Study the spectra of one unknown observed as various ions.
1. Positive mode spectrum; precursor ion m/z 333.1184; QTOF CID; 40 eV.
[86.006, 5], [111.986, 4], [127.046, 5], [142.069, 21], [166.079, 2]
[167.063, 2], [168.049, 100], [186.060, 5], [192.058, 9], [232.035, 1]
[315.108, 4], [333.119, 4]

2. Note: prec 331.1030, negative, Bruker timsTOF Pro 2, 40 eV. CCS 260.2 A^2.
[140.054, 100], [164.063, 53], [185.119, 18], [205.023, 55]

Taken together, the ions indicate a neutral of 332.1111 from 333.1184 as [M+H]+, 332.1103 from 331.1030 as [M-H]-.
Q: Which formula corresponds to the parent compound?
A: C16H17FN4OS
Q: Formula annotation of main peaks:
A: from the [M+H]+ precursor, 315.108 C16H16FN4S+, 192.058 C9H7FN3O+, 168.049 C8H10NOS+, 111.986 C4H2NOS+
Q: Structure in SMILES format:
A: Cn1c(NC(=O)c2csc(C(C)(C)C)n2)nc2cc(F)ccc21
Q: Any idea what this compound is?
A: 2-tert-butyl-N-(5-fluoro-1-methyl-1H-1,3-benzodiazol-2-yl)-1,3-thiazole-4-carboxamide
